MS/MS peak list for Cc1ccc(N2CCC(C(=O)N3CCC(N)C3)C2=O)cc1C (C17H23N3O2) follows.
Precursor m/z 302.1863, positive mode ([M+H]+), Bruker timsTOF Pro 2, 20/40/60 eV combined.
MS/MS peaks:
70.066 5 C4H8N+
87.092 17 C4H11N2+
105.071 6 C8H9+
146.061 6 C9H8NO+
188.108 15 C12H14NO+
216.103 37 C13H14NO2+
256.145 7 C15H18N3O+
302.188 100 C17H24N3O2+
